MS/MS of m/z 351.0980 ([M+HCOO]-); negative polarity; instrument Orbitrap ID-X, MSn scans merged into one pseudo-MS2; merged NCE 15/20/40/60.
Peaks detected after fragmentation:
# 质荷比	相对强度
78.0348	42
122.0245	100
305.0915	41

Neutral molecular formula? C18H14N2O3
Any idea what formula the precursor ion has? C19H15N2O5-
SMILES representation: O=C(COC(=O)c1cccnc1)Nc1ccc2ccccc2c1
